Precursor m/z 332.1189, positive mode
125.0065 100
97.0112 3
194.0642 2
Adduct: [M+H]+
Neutral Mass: 331.1103
Formula: C15H17N5O2S
Groups: amide; piperazine; thiophene; pyrimidine
Smiles: Cc1ccc(C(=O)N2CCN(c3cc(C(N)=O)ncn3)CC2)s1
Name: 6-[4-(5-methylthiophene-2-carbonyl)piperazin-1-yl]pyrimidine-4-carboxamide
Instrument: Bruker timsTOF Pro 2
Collision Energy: 40 eV
